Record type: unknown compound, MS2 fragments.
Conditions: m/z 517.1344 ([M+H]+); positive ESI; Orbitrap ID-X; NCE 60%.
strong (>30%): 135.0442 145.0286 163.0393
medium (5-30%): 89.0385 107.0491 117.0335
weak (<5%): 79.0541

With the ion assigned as [M+H]+, the free molecule has mass 517.1344 - 1.0073 = 516.1271.
286 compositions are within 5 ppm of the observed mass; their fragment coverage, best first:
C20H21N8O7P +0.1 ppm, 100%
C28H27Cl2FO4 +0.2 ppm, 100%
C25H24O12 +0.7 ppm, 100%
Tied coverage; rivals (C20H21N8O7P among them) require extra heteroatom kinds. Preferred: C25H24O12, +0.7 ppm, RDBE 14.
So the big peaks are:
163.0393 C9H7O3+, loss of C16H18O9; caffeoyl acylium
145.0286 C9H5O2+, loss of C16H20O10
135.0442 C8H7O2+, loss of C17H18O10
117.0335 C8H5O+, loss of C17H20O11
107.0491 C7H7O+, loss of C18H18O11
89.0385 C7H5+, loss of C18H20O12
Predicted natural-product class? Shikimates and Phenylpropanoids > Phenylpropanoids (C6-C3) > Cinnamic acids and derivatives
From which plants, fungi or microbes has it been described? Ipomoea batatas, Solidago canadensis and others
Record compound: Dicaffeoylquinic acid [C25H24O12] O=C(C=Cc1ccc(O)c(O)c1)OC1CC(O)(C(=O)O)CC(OC(=O)C=Cc2ccc(O)c(O)c2)C1O
